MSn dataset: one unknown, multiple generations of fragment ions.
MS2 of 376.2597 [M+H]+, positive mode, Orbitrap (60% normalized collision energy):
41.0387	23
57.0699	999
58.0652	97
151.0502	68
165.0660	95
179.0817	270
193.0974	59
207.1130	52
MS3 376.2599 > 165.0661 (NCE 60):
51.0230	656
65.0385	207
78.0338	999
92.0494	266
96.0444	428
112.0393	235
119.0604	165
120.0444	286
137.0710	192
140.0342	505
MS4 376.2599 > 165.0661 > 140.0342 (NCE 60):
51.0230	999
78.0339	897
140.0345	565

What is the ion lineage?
C21H34N3O3+ -(C13H25NO)-> C8H9N2O2+
Composition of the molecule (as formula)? C21H33N3O3. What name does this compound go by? ethyl 6-[4-(3-ethyl-2-methylpentanoyl)-1,4-diazepan-1-yl]pyridine-3-carboxylate. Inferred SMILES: CCOC(=O)c1ccc(N2CCCN(C(=O)C(C)C(CC)CC)CC2)nc1.
